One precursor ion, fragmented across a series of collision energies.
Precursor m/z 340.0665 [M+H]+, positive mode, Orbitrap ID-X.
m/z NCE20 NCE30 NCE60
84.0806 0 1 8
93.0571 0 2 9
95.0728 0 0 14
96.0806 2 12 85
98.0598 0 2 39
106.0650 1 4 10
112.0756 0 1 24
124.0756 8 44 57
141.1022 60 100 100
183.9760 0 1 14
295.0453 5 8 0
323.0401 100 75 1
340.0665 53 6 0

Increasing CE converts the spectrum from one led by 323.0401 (C14H16BrN2O2+) to one led by 141.1022 (C7H13N2O+).
formula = C14H18BrN3O2
smiles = C(N)(=O)C1CCN(CC(=O)Nc2ccc(Br)cc2)CC1
